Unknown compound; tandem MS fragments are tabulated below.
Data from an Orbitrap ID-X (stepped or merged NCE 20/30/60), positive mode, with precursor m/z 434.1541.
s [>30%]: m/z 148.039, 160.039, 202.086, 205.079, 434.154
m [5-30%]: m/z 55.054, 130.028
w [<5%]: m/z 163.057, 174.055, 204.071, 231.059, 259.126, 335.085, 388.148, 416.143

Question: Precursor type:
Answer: [M+H]+
Question: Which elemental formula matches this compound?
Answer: C24H23N3O3S
Question: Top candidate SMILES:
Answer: c12ccccc1C(=O)N(C(C(=O)Nc1nc(-c3ccc(C)cc3)c(C)s1)C(C)C)C2=O
